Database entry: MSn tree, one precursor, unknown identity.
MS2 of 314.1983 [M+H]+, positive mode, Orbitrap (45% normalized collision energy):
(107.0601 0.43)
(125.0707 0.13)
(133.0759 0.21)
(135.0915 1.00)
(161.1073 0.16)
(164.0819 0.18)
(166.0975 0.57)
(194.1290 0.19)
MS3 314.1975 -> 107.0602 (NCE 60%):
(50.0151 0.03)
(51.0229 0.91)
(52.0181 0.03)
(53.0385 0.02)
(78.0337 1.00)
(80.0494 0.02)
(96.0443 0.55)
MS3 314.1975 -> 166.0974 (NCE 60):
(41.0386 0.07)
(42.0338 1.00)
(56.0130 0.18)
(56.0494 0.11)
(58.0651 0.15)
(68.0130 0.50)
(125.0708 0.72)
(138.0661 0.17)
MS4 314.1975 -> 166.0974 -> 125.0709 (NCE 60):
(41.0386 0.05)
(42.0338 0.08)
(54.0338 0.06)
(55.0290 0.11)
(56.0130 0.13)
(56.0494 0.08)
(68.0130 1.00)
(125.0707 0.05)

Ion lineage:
C17H24N5O+ -(C11H17N3O)-> C6H7N2+
C17H24N5O+ -(C9H12N2)-> C8H12N3O+ -(C2H3N)-> C6H9N2O+
1. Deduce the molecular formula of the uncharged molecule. C17H23N5O
2. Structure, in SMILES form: CCOc1cc(N2CCCN(c3ccccn3)CC2)nc(C)n1
3. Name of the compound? 1-(6-ethoxy-2-methylpyrimidin-4-yl)-4-(pyridin-2-yl)-1,4-diazepane
